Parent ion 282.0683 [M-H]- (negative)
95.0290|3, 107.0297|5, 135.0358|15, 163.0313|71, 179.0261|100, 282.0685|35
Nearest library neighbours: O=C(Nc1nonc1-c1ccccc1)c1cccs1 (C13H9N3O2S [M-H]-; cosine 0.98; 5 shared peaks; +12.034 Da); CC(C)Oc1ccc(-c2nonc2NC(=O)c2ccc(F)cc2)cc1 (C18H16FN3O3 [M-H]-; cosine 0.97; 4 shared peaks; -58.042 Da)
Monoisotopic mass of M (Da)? 283.0757
Which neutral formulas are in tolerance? C15H10FN3O2 (-0.5 ppm), C16H14NO2P (-2.3 ppm), C10H19ClNO4P (+5.5 ppm), C9H15ClFN3O4 (+7.3 ppm); 34 CHNOPSFCl formulas within 10 ppm
Formula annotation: C15H10FN3O2
Proposed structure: O=C(Nc1nonc1-c1ccccc1)c1ccccc1F
MS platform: Bruker timsTOF Pro 2
Energy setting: 20 eV
Collision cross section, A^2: 161.1
